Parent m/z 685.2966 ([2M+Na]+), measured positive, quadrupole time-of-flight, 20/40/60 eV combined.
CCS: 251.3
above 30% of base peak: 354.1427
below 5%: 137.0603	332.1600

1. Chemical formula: C17H21N3O4
2. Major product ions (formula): 354.1427 C17H21N3NaO4+
3. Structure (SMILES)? Cc1oc(C)c(C(=O)N2CCCCC2c2[nH]ncc2C(=O)O)c1C
